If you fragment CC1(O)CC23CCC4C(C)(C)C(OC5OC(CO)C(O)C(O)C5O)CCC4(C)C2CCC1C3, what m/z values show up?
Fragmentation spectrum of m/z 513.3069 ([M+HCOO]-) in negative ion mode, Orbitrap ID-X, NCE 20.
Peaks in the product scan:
44.9977:100 513.3050:65 467.2994:12 161.0449:4
